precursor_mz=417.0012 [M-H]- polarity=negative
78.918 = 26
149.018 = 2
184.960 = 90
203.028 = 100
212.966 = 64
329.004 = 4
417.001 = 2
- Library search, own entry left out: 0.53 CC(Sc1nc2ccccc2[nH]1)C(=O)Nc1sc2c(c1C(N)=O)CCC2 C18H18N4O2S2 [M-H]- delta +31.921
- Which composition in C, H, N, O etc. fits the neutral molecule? C17H15BrN4O2S
- Is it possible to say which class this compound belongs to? Organoheterocyclic compounds / Benzimidazoles
- What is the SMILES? CC(Sc1nc2ccccc2[nH]1)C(=O)NN=Cc1cc(Br)ccc1O
- Name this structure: KH7
- MS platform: Orbitrap ID-X
- Collision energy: NCE 20%
